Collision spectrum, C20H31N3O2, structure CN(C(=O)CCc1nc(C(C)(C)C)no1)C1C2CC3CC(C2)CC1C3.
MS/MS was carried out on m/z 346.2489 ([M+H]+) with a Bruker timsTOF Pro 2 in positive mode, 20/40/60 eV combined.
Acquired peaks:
135.1173 100
346.2495 48
212.1399 35
93.0700 20
107.0858 12
79.0539 11
67.0540 8
114.0553 7
77.0382 6
91.0542 5
81.0697 5
CCS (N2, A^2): 191.6
